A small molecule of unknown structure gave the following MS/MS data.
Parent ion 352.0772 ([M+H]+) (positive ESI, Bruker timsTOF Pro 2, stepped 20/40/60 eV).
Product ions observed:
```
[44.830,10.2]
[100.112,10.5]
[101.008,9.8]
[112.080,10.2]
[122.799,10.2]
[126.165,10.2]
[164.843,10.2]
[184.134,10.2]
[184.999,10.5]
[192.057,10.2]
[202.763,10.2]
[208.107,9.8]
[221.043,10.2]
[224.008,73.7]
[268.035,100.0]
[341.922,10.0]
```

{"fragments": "268.035 C12H15BrNO+; 224.008 C10H11BrN+", "formula": "C14H18BrN5O", "rdbe": "8", "smiles": "CC(c1nnnn1C)N1CCOC(c2cccc(Br)c2)C1", "name": "2-(3-bromophenyl)-4-[1-(1-methyl-1H-1,2,3,4-tetrazol-5-yl)ethyl]morpholine"}
